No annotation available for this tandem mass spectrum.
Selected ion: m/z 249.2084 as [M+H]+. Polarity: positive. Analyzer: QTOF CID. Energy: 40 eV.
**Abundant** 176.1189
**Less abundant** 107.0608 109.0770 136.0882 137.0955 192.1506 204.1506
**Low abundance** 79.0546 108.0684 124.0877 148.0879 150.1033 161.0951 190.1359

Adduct [M+H]+ -> M = 249.2084 - 1.0073 = 248.2011 Da
Candidates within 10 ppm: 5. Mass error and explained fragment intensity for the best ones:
C11H25FN4O -0.5 ppm, 19%
C13H29ClN2 -3.2 ppm, 1%
C14H24N4 +4.1 ppm, 100%
C13H28O4 +9.5 ppm, 0%
Top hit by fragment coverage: C14H24N4 [+4.1 ppm, RDBE 5]
Sub-formulas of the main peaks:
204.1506 C12H18N3+, loss of dimethylamine or ethylamine (C2H7N)
192.1506 C11H18N3+, loss of C3H7N
176.1189 C10H14N3+, loss of C4H11N
137.0955 C7H11N3+, loss of C7H14N
136.0882 C7H10N3+, loss of C7H15N
109.0770 C6H9N2+, loss of C8H16N2
107.0608 C6H7N2+, loss of C8H18N2
Cleavage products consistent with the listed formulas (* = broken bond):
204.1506 *CCC1CCCN1c1cc(C)nc(C)n1
192.1506 *CC1CCCN1c1cc(C)nc(C)n1
176.1189 *C1CCCN1c1cc(C)nc(C)n1
137.0955 *CN(*)c1cc(C)nc(C)n1
The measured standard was {2-[1-(2,6-dimethylpyrimidin-4-yl)pyrrolidin-2-yl]ethyl}dimethylamine (C14H24N4), SMILES Cc1cc(N2CCCC2CCN(C)C)nc(C)n1.
